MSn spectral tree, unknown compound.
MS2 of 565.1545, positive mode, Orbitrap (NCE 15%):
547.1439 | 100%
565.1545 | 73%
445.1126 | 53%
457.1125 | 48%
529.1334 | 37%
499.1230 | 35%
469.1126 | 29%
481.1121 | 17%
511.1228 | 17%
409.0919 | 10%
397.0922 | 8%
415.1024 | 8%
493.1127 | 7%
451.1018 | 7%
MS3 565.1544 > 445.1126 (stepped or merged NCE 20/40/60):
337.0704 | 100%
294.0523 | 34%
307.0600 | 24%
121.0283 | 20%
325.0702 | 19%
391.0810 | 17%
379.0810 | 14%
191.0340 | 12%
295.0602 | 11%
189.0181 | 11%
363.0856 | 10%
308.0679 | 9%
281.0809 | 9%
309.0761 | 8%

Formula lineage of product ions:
C26H29O14+ -(C4H8O4)-> C22H21O10+
What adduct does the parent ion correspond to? [M+H]+
Write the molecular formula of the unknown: C26H28O14
Ontology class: Flavonoids / Flavonoid glycosides
Output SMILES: Oc1c(C2OC(CO)C(O)C(O)C2O)c(O)c(C2OCC(O)C(O)C2O)c2oc(-c3ccc(O)cc3)cc(=O)c12
Proposed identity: Vicenin 3
Where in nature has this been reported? Passiflora incarnata, Vitex polygama, Vitex lucens, Viola philippica and others
